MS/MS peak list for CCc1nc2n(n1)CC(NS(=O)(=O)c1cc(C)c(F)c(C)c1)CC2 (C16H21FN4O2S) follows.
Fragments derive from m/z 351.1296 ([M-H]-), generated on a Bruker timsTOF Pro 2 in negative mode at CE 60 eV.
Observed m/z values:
138.0723 999
202.0337 783
123.0610 284 C8H8F-
79.9804 262 H2NO2S-
187.0233 136 C8H8FO2S-
139.0559 128
78.9725 117 HNO2S-
110.0711 107 C5H8N3-
95.0478 89
77.9644 58 NO2S-
121.0637 47
122.0724 34 C6H8N3-
109.0644 25
136.0869 23 C7H10N3-
61.9700 22 NOS-
107.0482 20
Ion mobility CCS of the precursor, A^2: 187.6
